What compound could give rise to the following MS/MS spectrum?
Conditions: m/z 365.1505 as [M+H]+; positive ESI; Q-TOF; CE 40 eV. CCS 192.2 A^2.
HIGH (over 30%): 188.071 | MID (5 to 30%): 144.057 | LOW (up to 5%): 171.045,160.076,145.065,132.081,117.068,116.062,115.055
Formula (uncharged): C21H20N2O4. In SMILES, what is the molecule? O=C1CCCc2cc(C(=O)N3CCc4ccccc4C3C(=O)O)ccc2N1.
